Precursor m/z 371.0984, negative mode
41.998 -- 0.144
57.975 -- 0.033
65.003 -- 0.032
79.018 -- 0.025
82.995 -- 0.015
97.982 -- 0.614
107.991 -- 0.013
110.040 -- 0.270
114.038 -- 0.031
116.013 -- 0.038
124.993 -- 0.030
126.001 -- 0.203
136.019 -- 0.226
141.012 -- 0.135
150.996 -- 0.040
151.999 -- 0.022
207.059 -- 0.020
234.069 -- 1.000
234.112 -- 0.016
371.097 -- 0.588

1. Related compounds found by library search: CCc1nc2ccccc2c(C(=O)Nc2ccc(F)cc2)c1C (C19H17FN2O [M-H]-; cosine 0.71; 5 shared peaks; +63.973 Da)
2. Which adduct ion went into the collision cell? [M-H]-
3. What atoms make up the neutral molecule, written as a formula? C18H17FN4O2S
4. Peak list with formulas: 65.003 C4HO-, 41.998 CNO-
5. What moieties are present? urea; benzene ring; piperidine; furan; aryl fluoride
6. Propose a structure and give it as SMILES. O=C(Nc1ccc(F)cc1)N1CCC(c2nnc(-c3ccco3)s2)CC1
7. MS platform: Orbitrap ID-X
8. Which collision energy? stepped or merged NCE 20/30/60
